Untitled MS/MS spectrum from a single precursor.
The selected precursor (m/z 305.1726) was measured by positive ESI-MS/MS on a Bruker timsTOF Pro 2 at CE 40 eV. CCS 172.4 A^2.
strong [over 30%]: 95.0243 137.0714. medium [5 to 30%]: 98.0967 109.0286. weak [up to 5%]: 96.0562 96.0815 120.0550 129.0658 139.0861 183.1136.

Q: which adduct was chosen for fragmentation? [M+H]+. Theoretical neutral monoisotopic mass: 304.1648. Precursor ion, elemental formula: C14H21N6O2+. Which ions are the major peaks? 137.0714 C7H9N2O+, 109.0286 C6H5O2+, 95.0243 C4H3N2O+. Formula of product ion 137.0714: C7H9N2O+. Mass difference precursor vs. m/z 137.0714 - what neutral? C7H12N4O. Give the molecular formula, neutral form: C14H20N6O2. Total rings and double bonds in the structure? 8. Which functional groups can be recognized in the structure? amide, methoxy, pyrrolidine, imidazole. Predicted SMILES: n1cn[nH]c1C1CC(OC)CN1C(=O)c1cn(C(C)C)cn1.
